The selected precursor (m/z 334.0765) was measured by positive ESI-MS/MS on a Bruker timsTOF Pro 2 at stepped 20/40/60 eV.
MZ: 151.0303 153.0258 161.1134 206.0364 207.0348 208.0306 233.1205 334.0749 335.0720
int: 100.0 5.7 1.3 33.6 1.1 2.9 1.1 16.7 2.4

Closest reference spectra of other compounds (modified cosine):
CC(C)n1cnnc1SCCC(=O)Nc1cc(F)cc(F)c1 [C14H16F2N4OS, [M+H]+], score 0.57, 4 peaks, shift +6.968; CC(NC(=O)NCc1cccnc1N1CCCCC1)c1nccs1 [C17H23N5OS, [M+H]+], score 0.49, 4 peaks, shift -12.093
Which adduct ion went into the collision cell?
[M+Na]+
So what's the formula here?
C12H17N5OS2
Product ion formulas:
206.0364 C7H9N3NaOS+, 151.0303 C5H8N2NaS+
Compound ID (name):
1-(5-tert-butyl-1,3,4-thiadiazol-2-yl)-3-methyl-3-[(1,3-thiazol-4-yl)methyl]urea
What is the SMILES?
CN(Cc1cscn1)C(=O)Nc1nnc(C(C)(C)C)s1
